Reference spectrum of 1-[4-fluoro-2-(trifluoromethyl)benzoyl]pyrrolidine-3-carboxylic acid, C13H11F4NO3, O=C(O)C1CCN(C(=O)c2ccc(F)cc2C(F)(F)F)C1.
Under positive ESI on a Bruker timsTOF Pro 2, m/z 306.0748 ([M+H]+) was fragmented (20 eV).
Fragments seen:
191.0118: 100 "C8H3F4O+";
306.0750: 60 "C13H12F4NO3+";
286.0687: 22 "C13H11F3NO3+";
288.0643: 13 "C13H10F4NO2+";
98.0602: 7 "C5H8NO+";
268.0581: 5 "C13H9F3NO2+"
